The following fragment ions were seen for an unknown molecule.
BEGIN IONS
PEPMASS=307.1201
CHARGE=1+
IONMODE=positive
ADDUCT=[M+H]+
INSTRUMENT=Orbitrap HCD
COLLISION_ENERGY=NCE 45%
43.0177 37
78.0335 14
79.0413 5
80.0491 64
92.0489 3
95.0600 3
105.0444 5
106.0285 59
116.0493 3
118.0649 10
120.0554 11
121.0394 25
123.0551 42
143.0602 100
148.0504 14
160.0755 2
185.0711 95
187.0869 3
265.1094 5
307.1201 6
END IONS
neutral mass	306.1117
precursor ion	C17H15N4O2+
fragments	185.0711 C11H9N2O+; 143.0602 C9H7N2+; 80.0491 C5H6N+
formula	C17H14N4O2
rdbe	13
groups	amide; ketone; benzene ring; pyridine; indole
smiles	CC(=O)c1ccc2[nH]cc(C=NNC(=O)c3ccncc3)c2c1
